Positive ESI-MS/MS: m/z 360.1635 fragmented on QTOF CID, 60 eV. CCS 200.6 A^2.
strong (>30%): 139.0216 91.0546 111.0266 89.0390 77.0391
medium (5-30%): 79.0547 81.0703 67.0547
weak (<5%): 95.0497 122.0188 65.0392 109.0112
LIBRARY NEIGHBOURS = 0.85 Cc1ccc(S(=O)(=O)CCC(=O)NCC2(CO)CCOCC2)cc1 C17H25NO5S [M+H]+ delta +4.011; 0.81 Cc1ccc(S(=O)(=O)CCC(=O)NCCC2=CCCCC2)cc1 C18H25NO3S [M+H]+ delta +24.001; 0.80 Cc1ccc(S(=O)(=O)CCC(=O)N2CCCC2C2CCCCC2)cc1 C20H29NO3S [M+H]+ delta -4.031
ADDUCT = [M+H]+
NEUTRAL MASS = 359.1555
CANDIDATE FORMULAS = C18H19F2N5O (+1.3 ppm), C20H25NO3S (+2.0 ppm), C21H18FN5 (+4.5 ppm); 62 CHNOPSFCl formulas within 10 ppm
FORMULA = C20H25NO3S
SMILES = Cc1ccc(S(=O)(=O)c2ccc(CNC3CC(O)C3(C)C)cc2)cc1
